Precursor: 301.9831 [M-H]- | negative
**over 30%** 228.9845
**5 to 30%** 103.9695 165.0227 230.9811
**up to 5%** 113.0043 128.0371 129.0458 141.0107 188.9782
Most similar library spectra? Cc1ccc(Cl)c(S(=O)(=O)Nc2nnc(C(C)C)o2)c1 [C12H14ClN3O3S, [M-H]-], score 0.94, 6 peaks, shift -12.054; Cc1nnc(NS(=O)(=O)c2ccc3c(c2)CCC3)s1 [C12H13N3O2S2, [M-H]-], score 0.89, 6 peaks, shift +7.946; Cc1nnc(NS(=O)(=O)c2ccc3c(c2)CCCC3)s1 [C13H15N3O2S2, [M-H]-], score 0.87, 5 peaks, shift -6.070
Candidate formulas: C10H10ClN3O2S2 (+0.3 ppm), C13H3F2N3O2S (-3.4 ppm), C7H11ClFN3O3S2 (-3.5 ppm), C9H6ClF4NO4 (-5.8 ppm); 56 CHNOPSFCl formulas within 10 ppm
What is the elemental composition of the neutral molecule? C10H10ClN3O2S2
Elucidated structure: Cc1ccc(S(=O)(=O)Nc2nnc(C)s2)c(Cl)c1
MS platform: Bruker timsTOF Pro 2
CE: 40 eV
CCS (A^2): 163.8
